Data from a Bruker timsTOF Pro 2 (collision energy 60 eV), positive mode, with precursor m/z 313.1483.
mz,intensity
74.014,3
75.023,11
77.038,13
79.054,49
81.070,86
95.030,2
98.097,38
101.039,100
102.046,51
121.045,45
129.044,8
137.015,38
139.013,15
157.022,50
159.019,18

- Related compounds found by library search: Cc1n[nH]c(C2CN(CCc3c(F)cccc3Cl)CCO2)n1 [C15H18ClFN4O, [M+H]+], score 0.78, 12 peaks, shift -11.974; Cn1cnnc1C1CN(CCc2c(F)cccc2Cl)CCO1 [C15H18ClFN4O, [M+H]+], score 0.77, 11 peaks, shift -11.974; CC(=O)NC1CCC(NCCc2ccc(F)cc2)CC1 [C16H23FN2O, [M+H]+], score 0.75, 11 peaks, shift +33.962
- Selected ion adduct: [M+H]+
- Which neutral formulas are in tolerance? C12H23F2N2O3P (-1.3 ppm), C16H22ClFN2O (+1.8 ppm), C14H18F2N4O2 (+4.0 ppm); 34 CHNOPSFCl formulas within 10 ppm
- Identify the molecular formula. C16H22ClFN2O
- What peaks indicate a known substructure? 77.038 = phenyl
- Annotation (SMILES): CC(=O)NC1CCC(NCCc2c(F)cccc2Cl)CC1
